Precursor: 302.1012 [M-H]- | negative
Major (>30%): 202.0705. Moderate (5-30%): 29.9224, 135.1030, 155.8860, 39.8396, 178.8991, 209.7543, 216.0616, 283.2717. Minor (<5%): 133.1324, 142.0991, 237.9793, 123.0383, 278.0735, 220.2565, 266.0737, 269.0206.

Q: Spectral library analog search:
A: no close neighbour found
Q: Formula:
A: C14H16F3NO3
Q: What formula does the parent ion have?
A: C14H15F3NO3-
Q: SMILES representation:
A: CC1(C(=O)NC(CO)c2ccccc2C(F)(F)F)COC1
Q: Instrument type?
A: Bruker timsTOF Pro 2
Q: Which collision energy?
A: 40 eV
Q: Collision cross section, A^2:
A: 172.7
